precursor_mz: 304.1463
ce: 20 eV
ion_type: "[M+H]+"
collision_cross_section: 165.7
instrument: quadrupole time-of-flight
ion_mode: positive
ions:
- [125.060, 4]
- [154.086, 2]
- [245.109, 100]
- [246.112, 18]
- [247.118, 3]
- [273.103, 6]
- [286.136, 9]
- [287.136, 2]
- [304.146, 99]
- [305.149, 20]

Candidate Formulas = C16H18FN3O2 (+2.4 ppm), C15H23ClFNO2 (-3.7 ppm), C8H23ClFN7S (-5.9 ppm), C9H15F2N9O (+7.5 ppm), C11H21N5O3S (+8.3 ppm); 27 CHNOPSFCl formulas within 10 ppm
Formula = C16H18FN3O2
Fragments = 286.136 C16H17FN3O+, 273.103 C15H14FN2O2+, 245.109 C14H14FN2O+
Neutral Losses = H2O (water) to 286.136; CH5N (methylamine) to 273.103
Smiles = CNC(=O)C12CCOCC1CN(c1ccc(F)cc1C#N)C2
